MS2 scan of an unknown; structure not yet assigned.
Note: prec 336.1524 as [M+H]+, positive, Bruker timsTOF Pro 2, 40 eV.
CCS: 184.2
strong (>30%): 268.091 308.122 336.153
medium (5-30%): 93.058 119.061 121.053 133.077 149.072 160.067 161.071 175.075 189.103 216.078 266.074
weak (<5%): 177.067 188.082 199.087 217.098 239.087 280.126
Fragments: 308.122 C15H16F2N3O2+, 268.091 C12H12F2N3O2+, 266.074 C12H10F2N3O2+, 216.078 C11H10N3O2+, 119.061 C7H7N2+
Neutral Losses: C2H4 (ethylene) to 308.122
Formula: C17H19F2N3O2
Groups: amide; pyridine
Smiles: Cc1cc(-c2nc(C(=O)N(CC(F)F)CC3CCC3)co2)ccn1
